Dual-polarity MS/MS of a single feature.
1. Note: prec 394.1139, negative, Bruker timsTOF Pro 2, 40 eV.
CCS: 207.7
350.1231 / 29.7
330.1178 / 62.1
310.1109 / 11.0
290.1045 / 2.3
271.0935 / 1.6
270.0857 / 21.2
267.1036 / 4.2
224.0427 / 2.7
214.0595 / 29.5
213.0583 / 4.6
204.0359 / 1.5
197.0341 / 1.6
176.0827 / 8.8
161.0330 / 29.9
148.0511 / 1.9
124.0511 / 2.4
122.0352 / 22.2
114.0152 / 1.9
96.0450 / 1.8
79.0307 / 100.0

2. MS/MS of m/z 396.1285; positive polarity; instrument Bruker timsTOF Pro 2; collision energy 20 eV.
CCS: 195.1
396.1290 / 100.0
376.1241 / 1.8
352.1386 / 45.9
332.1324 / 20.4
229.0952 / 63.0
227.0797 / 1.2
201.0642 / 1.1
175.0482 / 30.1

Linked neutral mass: 395.1212 from 394.1139 as [M-H]-, 395.1212 from 396.1285 as [M+H]+
Q: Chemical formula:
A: C17H16F3N5O3
Q: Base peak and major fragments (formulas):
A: from the [M-H]- precursor, 350.1231 C16H15F3N5O-; 214.0595 C9H7F3N3-; 161.0330 C6H4F3N2-; 122.0352 C5H4N3O-; 79.0307 C4H3N2-
Q: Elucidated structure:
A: O=C(O)c1cnc(C(=O)NC2CCN(c3ccc(C(F)(F)F)cn3)CC2)cn1
